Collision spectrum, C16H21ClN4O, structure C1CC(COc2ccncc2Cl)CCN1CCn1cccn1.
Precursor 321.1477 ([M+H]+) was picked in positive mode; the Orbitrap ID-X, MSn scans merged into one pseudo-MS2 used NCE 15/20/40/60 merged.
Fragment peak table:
+++, 30-100% | 124.112 [C8H14N+], 192.149 [C11H18N3+]
++, 5-30% | 68.049 [C4H6N+], 95.060 [C5H7N2+], 95.073 [C6H9N+], 96.081 [C6H10N+], 110.096 [C7H12N+]
+, 0-5% | 54.034 [C3H4N+], 56.049 [C3H6N+], 69.045 [C3H5N2+], 94.065 [C6H8N+], 253.110 [C13H18ClN2O+], 321.147 [C16H22ClN4O+]
